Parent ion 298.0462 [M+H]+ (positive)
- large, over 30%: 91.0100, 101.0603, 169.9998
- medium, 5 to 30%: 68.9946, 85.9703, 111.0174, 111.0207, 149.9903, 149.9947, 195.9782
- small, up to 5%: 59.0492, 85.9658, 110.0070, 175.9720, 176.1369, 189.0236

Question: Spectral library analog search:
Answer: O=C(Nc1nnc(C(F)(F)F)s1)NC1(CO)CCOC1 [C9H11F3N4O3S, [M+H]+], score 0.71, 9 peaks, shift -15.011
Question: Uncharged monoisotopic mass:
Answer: 297.0395
Question: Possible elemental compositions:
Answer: C7H12F5N3S2 (-1.2 ppm), C9H10F3N3O3S (-1.9 ppm), C11H8FN3O6 (-2.7 ppm), C7H10ClF2N7S (+4.8 ppm); 54 CHNOPSFCl formulas within 10 ppm
Question: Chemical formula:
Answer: C9H10F3N3O3S
Question: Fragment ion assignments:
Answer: 195.9782 C4HF3N3OS+; 175.9720 C4F2N3OS+; 101.0603 C5H9O2+; 68.9946 CF3+; 59.0492 C3H7O+
Question: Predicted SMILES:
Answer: COC(=O)CCCC(=O)Nc1nnc(C(F)(F)F)s1
Question: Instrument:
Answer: Bruker timsTOF Pro 2
Question: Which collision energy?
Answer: 60 eV
Question: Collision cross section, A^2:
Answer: 156.1
